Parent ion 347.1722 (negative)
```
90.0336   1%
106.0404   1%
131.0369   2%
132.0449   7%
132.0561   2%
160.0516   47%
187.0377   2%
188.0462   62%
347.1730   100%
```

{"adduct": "[M-H]-", "candidate_formulas": "C15H26F2N4OS (-0.2 ppm), C17H24N4O4 (-0.8 ppm), C8H23F3N10S (+4.3 ppm), C15H23F3N4O2 (+6.2 ppm); 37 CHNOPSFCl formulas within 10 ppm", "formula": "C17H24N4O4", "smiles": "COCC1CN(C(=O)Cc2c(C)[nH]c3ccnn3c2=O)CC(C)(C)O1", "instrument": "Bruker timsTOF Pro 2", "collision_energy": "20/40/60 eV combined", "ccs": "177.6"}
